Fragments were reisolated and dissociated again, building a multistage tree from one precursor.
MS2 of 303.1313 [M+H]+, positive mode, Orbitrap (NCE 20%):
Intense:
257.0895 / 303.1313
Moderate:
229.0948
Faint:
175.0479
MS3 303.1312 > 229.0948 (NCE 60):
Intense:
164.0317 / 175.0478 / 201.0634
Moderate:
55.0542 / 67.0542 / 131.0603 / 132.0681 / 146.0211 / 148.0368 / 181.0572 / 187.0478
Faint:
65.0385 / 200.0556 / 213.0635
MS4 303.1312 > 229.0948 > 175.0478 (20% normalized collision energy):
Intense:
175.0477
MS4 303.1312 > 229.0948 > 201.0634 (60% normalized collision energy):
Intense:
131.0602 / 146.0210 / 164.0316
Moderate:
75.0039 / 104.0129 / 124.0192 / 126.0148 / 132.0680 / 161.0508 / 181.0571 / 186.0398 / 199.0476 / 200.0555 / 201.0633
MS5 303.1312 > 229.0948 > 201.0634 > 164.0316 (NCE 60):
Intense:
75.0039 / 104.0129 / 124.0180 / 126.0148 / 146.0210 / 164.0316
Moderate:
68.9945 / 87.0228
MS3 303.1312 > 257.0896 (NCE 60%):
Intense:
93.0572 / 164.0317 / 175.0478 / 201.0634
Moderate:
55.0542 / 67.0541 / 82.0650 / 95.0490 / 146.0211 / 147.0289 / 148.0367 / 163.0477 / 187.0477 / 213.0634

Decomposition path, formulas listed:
C14H18F3N2O2+ -(C3H6O2)-> C11H12F3N2+ -(C4H6)-> C7H6F3N2+
C14H18F3N2O2+ -(C3H6O2)-> C11H12F3N2+ -(C2H4)-> C9H8F3N2+ -(FH4N)-> C9H4F2N+
C14H18F3N2O2+ -(C2H6O)-> C12H12F3N2O+
FORMULA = C14H17F3N2O2
SMILES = CCOC(=O)C1CCN(c2ccc(C(F)(F)F)cn2)CC1
